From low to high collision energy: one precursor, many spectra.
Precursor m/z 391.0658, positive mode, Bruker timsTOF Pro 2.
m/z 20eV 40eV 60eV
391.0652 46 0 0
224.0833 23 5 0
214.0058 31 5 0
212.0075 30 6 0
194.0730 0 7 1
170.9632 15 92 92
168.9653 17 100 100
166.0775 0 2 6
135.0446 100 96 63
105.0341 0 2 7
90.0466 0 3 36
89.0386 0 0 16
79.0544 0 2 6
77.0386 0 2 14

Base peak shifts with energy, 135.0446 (C8H7O2+) first, then 168.9653 (C7H6Br+) at the top of the ramp.
{"adduct": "[M+H]+", "formula": "C18H19BrN2O3", "smiles": "CN(CC(=O)NCc1ccc2c(c1)OCO2)Cc1ccc(Br)cc1", "name": "N-[(1,3-dioxaindan-5-yl)methyl]-2-{[(4-bromophenyl)methyl](methyl)amino}acetamide"}
